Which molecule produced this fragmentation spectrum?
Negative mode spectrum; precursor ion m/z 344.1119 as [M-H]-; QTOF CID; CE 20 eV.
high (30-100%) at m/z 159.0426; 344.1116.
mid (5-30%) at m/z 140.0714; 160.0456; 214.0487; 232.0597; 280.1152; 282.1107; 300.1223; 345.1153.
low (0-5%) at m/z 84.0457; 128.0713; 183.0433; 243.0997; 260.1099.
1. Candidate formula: C16H18F3NO4
2. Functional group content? carboxylic acid; amide; benzene ring; trifluoromethyl
3. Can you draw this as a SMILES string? O=C(O)CN(Cc1ccc(C(F)(F)F)cc1)C(=O)C1CCCOC1
4. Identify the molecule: 2-[1-(oxan-3-yl)-N-{[4-(trifluoromethyl)phenyl]methyl}formamido]acetic acid
